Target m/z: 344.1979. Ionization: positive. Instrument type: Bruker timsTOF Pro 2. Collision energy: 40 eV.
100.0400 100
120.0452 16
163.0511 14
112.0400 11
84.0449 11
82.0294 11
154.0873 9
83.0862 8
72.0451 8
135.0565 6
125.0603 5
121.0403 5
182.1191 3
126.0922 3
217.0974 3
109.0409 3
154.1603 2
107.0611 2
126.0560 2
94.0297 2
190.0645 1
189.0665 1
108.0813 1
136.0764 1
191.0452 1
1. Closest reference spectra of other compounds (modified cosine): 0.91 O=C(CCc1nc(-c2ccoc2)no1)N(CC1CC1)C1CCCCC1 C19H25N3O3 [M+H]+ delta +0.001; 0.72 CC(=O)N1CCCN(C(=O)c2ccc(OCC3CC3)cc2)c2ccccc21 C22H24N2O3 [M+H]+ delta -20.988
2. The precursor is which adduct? [M+H]+
3. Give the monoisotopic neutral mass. 343.1896
4. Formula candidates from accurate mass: C12H25N9OS (+1.0 ppm), C19H25N3O3 (+3.0 ppm), C14H31FNO5P (-5.1 ppm), C13H30ClN3O5 (+9.4 ppm); 39 CHNOPSFCl formulas within 10 ppm
5. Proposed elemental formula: C19H25N3O3
6. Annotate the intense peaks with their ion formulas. 217.0974 C12H13N2O2+, 163.0511 C8H7N2O2+, 135.0565 C7H7N2O+, 126.0922 C7H12NO+, 121.0403 C6H5N2O+, 83.0862 C6H11+, 82.0294 C4H4NO+
7. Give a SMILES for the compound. O=C(CCc1nc(-c2ccco2)no1)N(CC1CC1)C1CCCCC1
